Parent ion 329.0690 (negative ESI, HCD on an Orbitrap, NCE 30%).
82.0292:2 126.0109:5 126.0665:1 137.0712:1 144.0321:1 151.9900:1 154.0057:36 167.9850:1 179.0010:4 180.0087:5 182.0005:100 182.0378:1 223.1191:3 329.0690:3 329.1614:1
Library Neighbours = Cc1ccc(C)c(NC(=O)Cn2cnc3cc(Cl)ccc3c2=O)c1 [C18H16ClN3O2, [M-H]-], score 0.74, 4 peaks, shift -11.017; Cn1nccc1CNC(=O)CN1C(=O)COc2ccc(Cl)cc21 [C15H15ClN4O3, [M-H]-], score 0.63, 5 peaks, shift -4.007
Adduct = [M-H]-
Neutral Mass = 330.0771
Formula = C17H15ClN2O3
Fragments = 179.0010 C8H4ClN2O-
Smiles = c12ccc(Cl)cc1n(CC(=O)NC(C)c1ccccc1)c(=O)o2
